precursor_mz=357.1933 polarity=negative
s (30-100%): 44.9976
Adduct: [M+HCOO]-
Neutral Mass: 312.1950
Candidate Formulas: C18H24N4O (+0.3 ppm), C10H26ClFN8 (-0.6 ppm), C8H22F2N10O (+1.6 ppm), C17H28O5 (+4.6 ppm); 9 CHNOPSFCl formulas within 5 ppm
Formula: C18H24N4O
Smiles: Cn1nccc1-c1ccc(CCNC(=O)NC2CCCC2)cc1
Name: 3-cyclopentyl-1-{2-[4-(1-methyl-1H-pyrazol-5-yl)phenyl]ethyl}urea
Instrument: Orbitrap ID-X
Collision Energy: NCE 20
